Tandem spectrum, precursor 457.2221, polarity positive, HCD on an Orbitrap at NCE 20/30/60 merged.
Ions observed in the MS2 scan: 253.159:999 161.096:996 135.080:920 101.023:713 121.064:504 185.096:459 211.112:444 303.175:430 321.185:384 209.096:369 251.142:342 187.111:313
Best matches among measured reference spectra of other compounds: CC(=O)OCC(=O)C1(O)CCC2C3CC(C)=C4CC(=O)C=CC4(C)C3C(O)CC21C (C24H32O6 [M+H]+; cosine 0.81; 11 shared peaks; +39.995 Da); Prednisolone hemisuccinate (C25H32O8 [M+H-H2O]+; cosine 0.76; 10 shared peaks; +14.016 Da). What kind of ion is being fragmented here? [M+H-H2O]+. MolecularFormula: C26H34O8. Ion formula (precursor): C26H33O7+. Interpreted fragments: 303.175 C22H23O+, 253.159 C18H21O+, 211.112 C15H15O+, 185.096 C13H13O+, 161.096 C11H13O+, 135.080 C9H11O+, 121.064 C8H9O+, 101.023 C4H5O3+. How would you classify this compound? Pregnane steroids. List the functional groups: carboxylic acid, ester, ketone, alcohol, steroid-type tetracycle. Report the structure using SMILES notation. CC1CC2C(C(O)CC3(C)C2CCC3(O)C(=O)COC(=O)CCC(=O)O)C2(C)C=CC(=O)C=C12. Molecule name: Methylprednisolone hemisuccinate.
